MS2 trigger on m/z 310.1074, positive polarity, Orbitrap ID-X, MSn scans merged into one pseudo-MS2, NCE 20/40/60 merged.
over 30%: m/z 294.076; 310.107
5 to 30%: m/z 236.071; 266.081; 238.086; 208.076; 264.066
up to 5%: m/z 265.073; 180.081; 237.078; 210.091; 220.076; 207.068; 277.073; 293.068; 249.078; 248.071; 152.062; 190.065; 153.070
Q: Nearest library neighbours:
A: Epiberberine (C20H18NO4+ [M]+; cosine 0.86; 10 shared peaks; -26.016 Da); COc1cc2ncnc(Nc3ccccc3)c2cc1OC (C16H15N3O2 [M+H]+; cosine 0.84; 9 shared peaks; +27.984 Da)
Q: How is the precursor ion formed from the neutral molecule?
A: [M+H]+
Q: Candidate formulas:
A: C18H15NO4 (+0.1 ppm), C16H17F2NOS (+0.8 ppm), C8H13F2N7O4 (+1.3 ppm), C6H15F4N7OS (+2.0 ppm), C13H15F4NO3 (+4.3 ppm); 25 CHNOPSFCl formulas within 5 ppm
Q: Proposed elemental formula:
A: C18H15NO4
Q: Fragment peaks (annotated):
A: 294.076 C17H12NO4+; 266.081 C16H12NO3+; 264.066 C16H10NO3+; 238.086 C15H12NO2+; 236.071 C15H10NO2+
Q: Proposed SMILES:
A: c1(-c2ccc3c(c2)OCO3)cc(=O)c2cccc(OC)c2n1C
